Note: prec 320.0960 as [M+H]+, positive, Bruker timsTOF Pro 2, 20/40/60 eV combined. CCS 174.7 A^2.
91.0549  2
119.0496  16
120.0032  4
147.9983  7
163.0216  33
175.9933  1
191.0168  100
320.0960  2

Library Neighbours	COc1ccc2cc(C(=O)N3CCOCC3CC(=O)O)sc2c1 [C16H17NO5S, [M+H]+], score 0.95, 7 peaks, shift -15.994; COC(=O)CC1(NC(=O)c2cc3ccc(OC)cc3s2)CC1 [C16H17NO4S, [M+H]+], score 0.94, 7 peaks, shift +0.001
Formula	C16H17NO4S
Precursor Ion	C16H18NO4S+
Groups	carboxylic acid, amide, methoxy, benzene ring, thiophene
Smiles	COc1ccc2cc(C(=O)NC(CC3CC3)C(=O)O)sc2c1
